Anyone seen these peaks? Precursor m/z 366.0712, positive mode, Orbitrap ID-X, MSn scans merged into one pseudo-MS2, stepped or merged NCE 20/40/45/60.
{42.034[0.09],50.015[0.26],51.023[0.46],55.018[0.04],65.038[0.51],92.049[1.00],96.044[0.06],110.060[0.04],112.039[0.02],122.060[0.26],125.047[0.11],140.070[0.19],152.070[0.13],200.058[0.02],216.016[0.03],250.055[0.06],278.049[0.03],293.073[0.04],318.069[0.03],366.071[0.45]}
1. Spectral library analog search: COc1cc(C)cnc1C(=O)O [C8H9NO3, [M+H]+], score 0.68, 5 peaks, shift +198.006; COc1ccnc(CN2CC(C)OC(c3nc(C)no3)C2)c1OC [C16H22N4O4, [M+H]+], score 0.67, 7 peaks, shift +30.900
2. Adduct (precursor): [M+H-H2O]+
3. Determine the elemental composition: C16H15F2N3O4S
4. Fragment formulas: 216.016 C8H6F2N2OS+, 152.070 C8H10NO2+, 140.070 C7H10NO2+, 125.047 C6H7NO2+, 122.060 C7H8NO+, 110.060 C6H8NO+, 96.044 C5H6NO+, 92.049 C6H6N+
5. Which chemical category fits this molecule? Organoheterocyclic compounds > Benzimidazoles > Sulfinylbenzimidazoles
6. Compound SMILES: COc1ccnc(C[S+]([O-])c2nc3ccc(OC(F)F)cc3[nH]2)c1OC
7. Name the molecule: pantoprazole
